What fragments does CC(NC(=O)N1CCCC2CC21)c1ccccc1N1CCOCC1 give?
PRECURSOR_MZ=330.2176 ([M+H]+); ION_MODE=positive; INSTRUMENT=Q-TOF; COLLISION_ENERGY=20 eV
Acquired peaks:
**DOMINANT, above 30% of base peak** 167.1188 [C9H15N2O+], 190.1233 [C12H16NO+], 330.2181 [C19H28N3O2+]
**INTERMEDIATE, 5-30%** 124.0766 [C7H10NO+], 164.1081 [C10H14NO+], 233.1293 [C13H17N2O2+]
Collision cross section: 179.4
